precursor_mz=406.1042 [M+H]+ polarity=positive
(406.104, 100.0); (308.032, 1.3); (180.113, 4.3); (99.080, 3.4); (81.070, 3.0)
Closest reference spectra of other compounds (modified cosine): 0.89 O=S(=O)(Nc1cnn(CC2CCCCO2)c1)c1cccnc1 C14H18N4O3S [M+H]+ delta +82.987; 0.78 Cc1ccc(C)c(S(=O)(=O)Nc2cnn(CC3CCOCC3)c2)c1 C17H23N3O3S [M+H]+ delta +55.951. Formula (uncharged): C16H18F3N3O4S. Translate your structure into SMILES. O=S(=O)(Nc1cnn(CC2CCCCO2)c1)c1ccc(OC(F)(F)F)cc1. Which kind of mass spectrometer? Orbitrap ID-X. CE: NCE 20.
